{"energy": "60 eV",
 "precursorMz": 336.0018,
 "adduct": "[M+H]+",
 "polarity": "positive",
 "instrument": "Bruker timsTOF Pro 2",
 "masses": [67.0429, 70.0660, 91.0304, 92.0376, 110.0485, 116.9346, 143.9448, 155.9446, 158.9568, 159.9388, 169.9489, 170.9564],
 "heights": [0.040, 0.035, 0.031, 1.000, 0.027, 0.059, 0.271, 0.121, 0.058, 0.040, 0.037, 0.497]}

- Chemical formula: C10H14BrN3O3S
- Report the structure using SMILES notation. COC1CCN(S(=O)(=O)c2cc(Br)cnc2N)C1
- What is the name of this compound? 5-bromo-3-[(3-methoxypyrrolidin-1-yl)sulfonyl]pyridin-2-amine
